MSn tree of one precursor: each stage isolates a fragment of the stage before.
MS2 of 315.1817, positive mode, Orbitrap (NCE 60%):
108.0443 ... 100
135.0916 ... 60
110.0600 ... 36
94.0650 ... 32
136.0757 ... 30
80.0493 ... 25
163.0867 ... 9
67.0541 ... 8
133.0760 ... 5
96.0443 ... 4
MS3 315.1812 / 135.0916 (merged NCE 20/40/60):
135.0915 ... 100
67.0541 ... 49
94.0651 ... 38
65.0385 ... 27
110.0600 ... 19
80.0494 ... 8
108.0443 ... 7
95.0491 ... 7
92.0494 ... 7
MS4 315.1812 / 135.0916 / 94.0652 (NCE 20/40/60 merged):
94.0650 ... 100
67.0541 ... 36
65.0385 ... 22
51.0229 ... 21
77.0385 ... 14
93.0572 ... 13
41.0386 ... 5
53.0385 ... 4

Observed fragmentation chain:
C17H23N4O2+, minus C9H12N2O2 gives C8H11N2+, minus C2H3N gives C6H8N+
Name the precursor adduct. [M+H]+
So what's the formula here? C17H22N4O2
2D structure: c12[nH]c(C)nc1CCC(C(=O)NCc1cccnc1OCC)C2
